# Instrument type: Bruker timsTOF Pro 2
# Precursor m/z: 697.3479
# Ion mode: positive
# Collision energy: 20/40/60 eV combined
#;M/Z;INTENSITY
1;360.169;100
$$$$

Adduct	[2M+Na]+
Formula	C20H23N3O2
Fragments	360.169 C20H23N3NaO2+
